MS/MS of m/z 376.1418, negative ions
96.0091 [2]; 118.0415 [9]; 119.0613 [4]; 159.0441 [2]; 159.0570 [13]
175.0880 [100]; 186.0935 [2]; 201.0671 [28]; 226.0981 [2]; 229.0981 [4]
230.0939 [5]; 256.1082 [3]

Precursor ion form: [M-H]-
Neutral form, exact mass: 377.1488
Top-ranked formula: C20H19N5O3
Annotated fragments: 230.0939 C12H12N3O2-; 229.0981 C13H13N2O2-; 201.0671 C11H9N2O2-; 175.0880 C10H11N2O-; 159.0570 C9H7N2O-; 119.0613 C7H7N2-; 118.0415 C6H4N3-
Which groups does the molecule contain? amide, lactam, benzene ring, pyridine
In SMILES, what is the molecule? O=C(CCc1nc(-c2ccccn2)no1)Nc1ccc2c(c1)CCCC(=O)N2
Molecule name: N-(2-oxo-2,3,4,5-tetrahydro-1H-1-benzazepin-7-yl)-3-[3-(pyridin-2-yl)-1,2,4-oxadiazol-5-yl]propanamide
Which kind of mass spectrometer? Bruker timsTOF Pro 2
Energy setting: 40 eV
CCS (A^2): 206.4
